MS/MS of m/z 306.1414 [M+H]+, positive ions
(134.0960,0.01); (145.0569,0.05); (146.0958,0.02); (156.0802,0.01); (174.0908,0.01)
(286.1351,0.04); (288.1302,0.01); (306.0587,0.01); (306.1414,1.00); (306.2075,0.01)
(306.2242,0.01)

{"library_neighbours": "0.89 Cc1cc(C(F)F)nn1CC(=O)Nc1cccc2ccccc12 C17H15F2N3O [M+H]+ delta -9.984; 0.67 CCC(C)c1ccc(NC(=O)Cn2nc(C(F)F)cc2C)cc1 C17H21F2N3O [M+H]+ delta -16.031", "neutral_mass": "305.1340", "candidate_formulas": "C16H17F2N3O (+0.5 ppm), C10H19N5O6 (+1.9 ppm), C8H21F2N5O3S (+2.6 ppm), C13H24ClN3OS (+4.1 ppm), C11H17F6N3 (+4.8 ppm); 13 CHNOPSFCl formulas within 5 ppm", "formula": "C16H17F2N3O", "fragments": "286.1351 C16H17FN3O+, 145.0569 C6H7F2N2+", "smiles": "Cc1cc(C(F)F)nn1CC(=O)N1c2ccccc2CC1C", "instrument": "Orbitrap ID-X", "collision_energy": "15% (normalized)"}
